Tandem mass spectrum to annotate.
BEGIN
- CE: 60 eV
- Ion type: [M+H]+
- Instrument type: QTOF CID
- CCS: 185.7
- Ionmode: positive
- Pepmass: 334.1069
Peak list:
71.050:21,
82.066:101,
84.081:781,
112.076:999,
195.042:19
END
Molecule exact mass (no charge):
333.0993
Give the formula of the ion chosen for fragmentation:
C15H17ClN5O2+
Can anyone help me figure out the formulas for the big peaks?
112.076 C6H10NO+, 84.081 C5H10N+, 82.066 C5H8N+
Assignment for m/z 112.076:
C6H10NO+
Going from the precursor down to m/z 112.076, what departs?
C9H7ClN4O
Diagnostic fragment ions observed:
84.081 = tetrahydropyridinium (piperidine type)
From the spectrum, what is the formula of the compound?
C15H16ClN5O2
What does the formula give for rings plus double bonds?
10
Contained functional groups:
amide, lactam, benzene ring, aryl chloride
Proposed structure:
CN1C(=O)CCCC1C(=O)Nc1nc(-c2ccc(Cl)cc2)n[nH]1
